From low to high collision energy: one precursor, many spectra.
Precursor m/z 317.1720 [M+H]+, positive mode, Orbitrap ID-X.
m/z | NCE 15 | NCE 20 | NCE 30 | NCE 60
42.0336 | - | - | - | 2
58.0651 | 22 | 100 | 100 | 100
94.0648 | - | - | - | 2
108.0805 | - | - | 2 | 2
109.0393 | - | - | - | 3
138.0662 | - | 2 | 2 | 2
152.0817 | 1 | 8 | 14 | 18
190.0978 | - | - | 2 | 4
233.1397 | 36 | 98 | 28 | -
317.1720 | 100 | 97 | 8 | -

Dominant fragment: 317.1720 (C15H21N6O2+) at low energy, 58.0651 (C3H8N+) at high energy.
Exercise: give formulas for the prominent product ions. 233.1397 C12H17N4O+, 152.0817 C7H10N3O+, 58.0651 C3H8N+. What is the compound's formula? C15H20N6O2. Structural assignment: COc1ccnc(N2CC3CN(Cc4nc(C)no4)CC3C2)n1.
